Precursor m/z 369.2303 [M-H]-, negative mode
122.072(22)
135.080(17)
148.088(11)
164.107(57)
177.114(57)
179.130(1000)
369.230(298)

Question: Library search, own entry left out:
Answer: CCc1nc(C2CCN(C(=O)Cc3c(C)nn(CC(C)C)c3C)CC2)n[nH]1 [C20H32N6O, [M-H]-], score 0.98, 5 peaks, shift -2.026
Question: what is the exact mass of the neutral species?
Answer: 370.2369
Question: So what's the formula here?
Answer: C21H30N4O2
Question: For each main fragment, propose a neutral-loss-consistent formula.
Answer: 179.130 C9H15N4-, 177.114 C9H13N4-, 164.107 C10H14NO-
Question: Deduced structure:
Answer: CCc1nc(C2CCN(C(=O)Cc3ccc(OCC(C)C)cc3)CC2)n[nH]1
Question: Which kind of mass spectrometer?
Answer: Bruker timsTOF Pro 2
Question: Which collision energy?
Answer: stepped 20/40/60 eV
Question: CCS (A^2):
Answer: 193.3
